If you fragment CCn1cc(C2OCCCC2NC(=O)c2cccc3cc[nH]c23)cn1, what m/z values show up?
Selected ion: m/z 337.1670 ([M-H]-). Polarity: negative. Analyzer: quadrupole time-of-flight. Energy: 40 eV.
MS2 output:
116.0508  100; 159.0561  95; 141.0458  70; 337.1657  51; 236.0818  10; 160.0385  9; 211.0862  9; 95.0618  6; 281.1148  6; 114.0344  5; 185.0703  5; 307.1565  4; 115.0421  4
